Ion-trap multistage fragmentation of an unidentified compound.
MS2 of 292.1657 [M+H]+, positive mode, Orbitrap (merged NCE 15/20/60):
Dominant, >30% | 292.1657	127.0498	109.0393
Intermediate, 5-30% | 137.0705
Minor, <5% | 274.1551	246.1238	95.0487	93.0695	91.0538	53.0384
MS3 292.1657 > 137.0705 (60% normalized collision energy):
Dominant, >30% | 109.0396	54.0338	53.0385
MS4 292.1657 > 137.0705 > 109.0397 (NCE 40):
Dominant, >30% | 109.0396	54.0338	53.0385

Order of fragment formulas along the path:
C15H22N3O3+ -(C8H13NO2)-> C7H9N2O+ -(C2H4)-> C5H5N2O+
{"formula": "C15H21N3O3", "smiles": "c1c(C)nn(CC)c1C(=O)N1CCC2(CC1)CC2C(=O)O"}
